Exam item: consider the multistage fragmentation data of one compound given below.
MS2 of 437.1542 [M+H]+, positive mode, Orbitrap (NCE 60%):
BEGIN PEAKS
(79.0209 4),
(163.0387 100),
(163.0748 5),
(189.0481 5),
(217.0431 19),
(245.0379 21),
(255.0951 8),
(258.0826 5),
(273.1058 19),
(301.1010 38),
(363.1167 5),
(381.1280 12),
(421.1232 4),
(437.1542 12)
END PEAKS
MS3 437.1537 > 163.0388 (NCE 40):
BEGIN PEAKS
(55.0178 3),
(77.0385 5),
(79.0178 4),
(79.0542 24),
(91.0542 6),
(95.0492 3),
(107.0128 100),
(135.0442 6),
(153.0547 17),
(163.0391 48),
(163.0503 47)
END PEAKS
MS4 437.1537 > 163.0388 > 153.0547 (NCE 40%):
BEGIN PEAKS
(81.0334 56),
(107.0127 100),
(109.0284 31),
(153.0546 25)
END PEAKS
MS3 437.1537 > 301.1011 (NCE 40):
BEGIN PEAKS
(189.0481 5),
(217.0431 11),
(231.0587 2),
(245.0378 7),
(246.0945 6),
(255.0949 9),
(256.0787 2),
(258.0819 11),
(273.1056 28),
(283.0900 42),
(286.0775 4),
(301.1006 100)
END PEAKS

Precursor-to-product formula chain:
C24H25N2O4S+ -(C15H18N2OS)-> C9H7O3+
{"formula": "C24H24N2O4S", "smiles": "CCc1c2c(nc3sc(C(=O)c4ccc5c(c4)OCCO5)c(N)c13)CC(C)(C)CC2=O"}
